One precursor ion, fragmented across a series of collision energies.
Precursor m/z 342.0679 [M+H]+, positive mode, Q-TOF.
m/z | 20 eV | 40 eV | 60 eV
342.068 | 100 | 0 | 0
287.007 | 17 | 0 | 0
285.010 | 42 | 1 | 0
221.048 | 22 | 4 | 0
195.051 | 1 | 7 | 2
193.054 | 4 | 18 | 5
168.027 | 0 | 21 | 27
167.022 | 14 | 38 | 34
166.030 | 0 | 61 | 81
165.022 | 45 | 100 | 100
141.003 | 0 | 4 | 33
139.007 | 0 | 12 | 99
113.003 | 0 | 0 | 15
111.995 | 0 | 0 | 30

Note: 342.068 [C14H17ClN3O3S+] is the top peak at low CE, replaced by 165.022 [C8H6ClN2+] once the energy is high.
fragments	285.010 C11H10ClN2O3S+, 165.022 C8H6ClN2+
formula	C14H16ClN3O3S
smiles	CC(C(=O)NC1CC1)S(=O)(=O)Cc1cn2cc(Cl)ccc2n1
